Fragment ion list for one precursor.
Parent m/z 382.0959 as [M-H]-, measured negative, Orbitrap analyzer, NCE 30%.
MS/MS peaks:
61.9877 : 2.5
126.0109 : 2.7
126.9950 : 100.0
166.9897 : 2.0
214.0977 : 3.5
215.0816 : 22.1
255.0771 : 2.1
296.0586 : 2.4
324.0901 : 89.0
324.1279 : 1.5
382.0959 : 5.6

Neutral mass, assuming [M-H]-: 382.0959 + 1.0073 = 383.1032 Da.
Formula: C20H18ClN3O3, -1.3 ppm, RDBE 13 (one of 67 candidates at 5 ppm).
Fragment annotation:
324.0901 C18H15ClN3O-, loss of C2H2O2
214.0977 C12H12N3O-, loss of C8H5ClO2
126.9950 C6H4ClO-, loss of C14H13N3O2
Fragments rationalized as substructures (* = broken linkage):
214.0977 *Nc1cccc(-c2ccc(OCC)nn2)c1
126.9950 *Oc1ccc(Cl)cc1
All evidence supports C20H18ClN3O3 with the connectivity CCOc1ccc(-c2cccc(NC(=O)COc3ccc(Cl)cc3)c2)nn1.
